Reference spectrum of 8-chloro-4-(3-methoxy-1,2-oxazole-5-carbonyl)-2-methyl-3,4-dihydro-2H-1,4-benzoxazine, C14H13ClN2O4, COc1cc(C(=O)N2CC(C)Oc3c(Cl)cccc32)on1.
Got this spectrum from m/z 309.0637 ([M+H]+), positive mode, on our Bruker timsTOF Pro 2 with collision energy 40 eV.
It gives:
**abundant [30-100%]** 126.0189 [C5H4NO3+]
**less abundant [5-30%]** 83.0008	154.0057 [C7H5ClNO+]	183.0449
**low abundance [0-5%]** 68.9977 [C3HO2+]	70.0294 [C3H4NO+]	99.0000 [C5H4Cl+]	118.0294 [C7H4NO+]	146.0607 [C9H8NO+]	168.0217 [C8H7ClNO+]	182.0374 [C9H9ClNO+]
